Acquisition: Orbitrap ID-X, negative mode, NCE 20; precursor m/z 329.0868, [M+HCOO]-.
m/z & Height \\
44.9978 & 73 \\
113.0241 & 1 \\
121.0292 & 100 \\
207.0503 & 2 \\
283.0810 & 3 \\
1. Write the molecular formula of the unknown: C13H16O7
2. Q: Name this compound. periplanetin
3. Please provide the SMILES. O=C(OC1OC(CO)C(O)C(O)C1O)c1ccccc1
4. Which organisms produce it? Cydonia oblonga, Chaenomeles sinensis, Prunus serotina, Prunus laurocerasus
